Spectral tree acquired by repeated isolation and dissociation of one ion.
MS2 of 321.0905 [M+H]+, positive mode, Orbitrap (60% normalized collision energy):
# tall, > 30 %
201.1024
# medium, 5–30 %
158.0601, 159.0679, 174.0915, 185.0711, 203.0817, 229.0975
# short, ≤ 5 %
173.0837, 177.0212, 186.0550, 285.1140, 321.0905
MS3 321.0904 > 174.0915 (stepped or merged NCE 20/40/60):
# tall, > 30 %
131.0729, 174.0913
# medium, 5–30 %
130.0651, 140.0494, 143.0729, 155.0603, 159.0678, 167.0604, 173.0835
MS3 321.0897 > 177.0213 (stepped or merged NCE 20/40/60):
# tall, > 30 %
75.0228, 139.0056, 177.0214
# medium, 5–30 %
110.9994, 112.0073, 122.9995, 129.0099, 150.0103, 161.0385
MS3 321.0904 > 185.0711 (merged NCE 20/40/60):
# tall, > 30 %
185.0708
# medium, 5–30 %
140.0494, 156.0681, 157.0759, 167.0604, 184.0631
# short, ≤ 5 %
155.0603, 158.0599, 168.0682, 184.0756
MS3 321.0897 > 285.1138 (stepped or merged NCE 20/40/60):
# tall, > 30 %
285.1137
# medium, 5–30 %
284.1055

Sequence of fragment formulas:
C15H17N2O4S+ -(C4H8O3S)-> C11H9N2O+
Which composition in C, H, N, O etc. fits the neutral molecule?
C15H16N2O4S
Predicted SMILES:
COc1ccc2nccc(C(=O)NC3CCS(=O)(=O)C3)c2c1
